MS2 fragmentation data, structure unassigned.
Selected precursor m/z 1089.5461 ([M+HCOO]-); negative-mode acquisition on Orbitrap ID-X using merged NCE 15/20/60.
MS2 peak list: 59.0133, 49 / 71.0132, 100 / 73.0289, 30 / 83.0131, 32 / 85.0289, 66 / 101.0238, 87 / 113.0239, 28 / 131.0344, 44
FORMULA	C52H84O21
SMILES	C1(OC2CCC3(C)C(CCC4(C)C3CCC3C5C(C)(O)CC(C=C(C)C)OC56CC34CO6)C2(C)C)OCC(O)C(OC2OC(CO)C(O)C(O)C2OC2OCC(O)C(O)C2O)C1OC1OC(C)C(O)C(O)C1O
NAME	Jujuboside B
REPORTED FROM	Ziziphus jujuba, Ziziphus spina-christi, Hovenia dulcis
